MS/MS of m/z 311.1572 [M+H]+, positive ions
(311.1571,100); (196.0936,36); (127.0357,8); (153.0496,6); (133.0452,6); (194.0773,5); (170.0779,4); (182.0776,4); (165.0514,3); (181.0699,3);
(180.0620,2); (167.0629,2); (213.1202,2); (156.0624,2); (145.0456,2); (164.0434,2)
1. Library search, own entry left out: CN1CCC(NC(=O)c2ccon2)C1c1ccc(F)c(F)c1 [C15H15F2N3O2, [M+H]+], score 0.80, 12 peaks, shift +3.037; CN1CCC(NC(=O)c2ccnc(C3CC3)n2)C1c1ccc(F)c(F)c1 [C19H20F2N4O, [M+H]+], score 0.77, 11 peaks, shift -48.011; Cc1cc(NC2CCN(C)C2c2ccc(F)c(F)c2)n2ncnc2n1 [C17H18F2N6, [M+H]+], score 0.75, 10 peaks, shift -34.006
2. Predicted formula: C16H20F2N2O2
3. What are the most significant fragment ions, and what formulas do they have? 196.0936 C11H12F2N+; 153.0496 C9H7F2+; 127.0357 C7H5F2+
4. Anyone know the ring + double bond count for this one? 7
5. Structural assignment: CN1CCC(NC(=O)C2CCOC2)C1c1ccc(F)c(F)c1
6. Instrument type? Bruker timsTOF Pro 2
7. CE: stepped 20/40/60 eV
8. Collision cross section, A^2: 171.8
